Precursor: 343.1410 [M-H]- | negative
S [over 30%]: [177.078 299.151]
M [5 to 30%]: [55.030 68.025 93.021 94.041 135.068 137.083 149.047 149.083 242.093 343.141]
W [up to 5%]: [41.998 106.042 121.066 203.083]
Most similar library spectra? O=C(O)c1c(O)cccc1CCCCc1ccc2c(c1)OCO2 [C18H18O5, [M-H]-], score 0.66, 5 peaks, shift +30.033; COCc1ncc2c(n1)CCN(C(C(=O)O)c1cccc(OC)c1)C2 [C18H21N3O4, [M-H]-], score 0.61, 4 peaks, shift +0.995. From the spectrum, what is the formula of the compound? C17H20N4O4. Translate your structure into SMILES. COc1cc(C)c(C(=O)N2CCCC2c2nncn2C)cc1C(=O)O. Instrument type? Orbitrap ID-X, MSn scans merged into one pseudo-MS2. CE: NCE 15/20/30/40/60 merged.
